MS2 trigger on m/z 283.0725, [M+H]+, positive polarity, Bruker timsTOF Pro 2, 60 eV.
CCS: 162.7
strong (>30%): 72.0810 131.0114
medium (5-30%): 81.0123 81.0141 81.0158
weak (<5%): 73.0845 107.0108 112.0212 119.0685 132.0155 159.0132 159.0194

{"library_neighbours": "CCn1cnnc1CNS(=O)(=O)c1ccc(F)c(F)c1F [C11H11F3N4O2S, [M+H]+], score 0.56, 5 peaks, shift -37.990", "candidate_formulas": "C10H13F3N2O2S (+0.9 ppm), C7H12ClFN6O3 (+3.1 ppm), C10H10F4N2O3 (+8.8 ppm); 45 CHNOPSFCl formulas within 10 ppm", "formula": "C10H13F3N2O2S", "fragments": "131.0114 C6H2F3+; 72.0810 C4H10N+", "smiles": "CC(C)(CN)NS(=O)(=O)c1cc(F)c(F)c(F)c1"}
